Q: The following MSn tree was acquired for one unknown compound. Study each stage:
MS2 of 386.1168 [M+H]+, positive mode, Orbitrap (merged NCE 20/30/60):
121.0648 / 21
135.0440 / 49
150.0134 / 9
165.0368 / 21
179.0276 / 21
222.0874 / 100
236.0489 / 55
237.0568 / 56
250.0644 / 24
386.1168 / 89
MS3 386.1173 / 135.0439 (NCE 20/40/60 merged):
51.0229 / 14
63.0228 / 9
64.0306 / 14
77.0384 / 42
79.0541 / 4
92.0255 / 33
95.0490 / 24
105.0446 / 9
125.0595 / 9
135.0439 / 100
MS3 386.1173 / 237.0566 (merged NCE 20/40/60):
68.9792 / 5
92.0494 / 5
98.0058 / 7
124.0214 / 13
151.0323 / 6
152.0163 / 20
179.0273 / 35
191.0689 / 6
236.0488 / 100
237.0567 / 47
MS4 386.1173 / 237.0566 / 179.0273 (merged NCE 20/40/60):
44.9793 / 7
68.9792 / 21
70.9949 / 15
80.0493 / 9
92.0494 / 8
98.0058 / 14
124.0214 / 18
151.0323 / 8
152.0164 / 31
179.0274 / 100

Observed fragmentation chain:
C19H20N3O4S+, minus C11H13N3O2S gives C8H7O2+
C19H20N3O4S+, minus C9H9O2 gives C10H11N3O2S+
Formula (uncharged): C19H19N3O4S
Structure, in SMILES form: COc1ccc(C(=O)CSc2c(C)cnc3c2c(=O)n(C)c(=O)n3C)cc1
